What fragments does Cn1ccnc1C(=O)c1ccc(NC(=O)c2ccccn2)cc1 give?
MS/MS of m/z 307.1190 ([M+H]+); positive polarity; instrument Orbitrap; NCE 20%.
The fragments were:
abundant [>30%]: m/z 181.0758 [C12H9N2+],307.1186 [C17H15N4O2+]
less abundant [5-30%]: m/z 127.0500,225.0657 [C13H9N2O2+]
low abundance [<5%]: m/z 83.0602 [C4H7N2+],289.1085 [C17H13N4O+]
